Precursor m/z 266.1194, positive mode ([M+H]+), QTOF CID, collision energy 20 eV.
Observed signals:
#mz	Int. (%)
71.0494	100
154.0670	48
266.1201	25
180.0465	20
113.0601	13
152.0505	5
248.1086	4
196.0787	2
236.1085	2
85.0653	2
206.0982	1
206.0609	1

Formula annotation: C14H16FNO3
What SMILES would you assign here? Fc1ccc2c(c1)N(C(=O)CC1CCCO1)CCO2
